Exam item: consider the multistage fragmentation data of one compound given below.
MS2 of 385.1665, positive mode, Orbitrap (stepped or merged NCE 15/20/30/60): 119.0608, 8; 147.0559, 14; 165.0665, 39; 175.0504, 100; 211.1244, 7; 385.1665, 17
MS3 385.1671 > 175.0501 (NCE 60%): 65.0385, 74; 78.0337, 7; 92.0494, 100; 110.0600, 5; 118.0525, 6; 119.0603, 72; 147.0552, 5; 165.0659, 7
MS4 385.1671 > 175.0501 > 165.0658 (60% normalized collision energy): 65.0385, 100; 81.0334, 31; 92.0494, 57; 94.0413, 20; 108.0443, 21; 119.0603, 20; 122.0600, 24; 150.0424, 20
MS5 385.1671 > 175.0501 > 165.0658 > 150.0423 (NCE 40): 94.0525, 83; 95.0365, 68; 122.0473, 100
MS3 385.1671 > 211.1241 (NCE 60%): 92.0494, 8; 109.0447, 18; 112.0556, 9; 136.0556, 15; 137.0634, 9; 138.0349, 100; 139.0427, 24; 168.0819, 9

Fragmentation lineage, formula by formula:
C20H22FN4O3+ -(C11H15FN2O)-> C9H7N2O2+
C20H22FN4O3+ -(C9H6N2O2)-> C11H16FN2O+
1. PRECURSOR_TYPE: [M+H]+
2. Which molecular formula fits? C20H21FN4O3
3. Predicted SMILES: COc1cc(F)ccc1N1CCN(C(=O)c2ccc3[nH]c(=O)n(C)c3c2)CC1
4. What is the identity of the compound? 6-[4-(4-fluoro-2-methoxyphenyl)piperazine-1-carbonyl]-1-methyl-2,3-dihydro-1H-1,3-benzodiazol-2-one
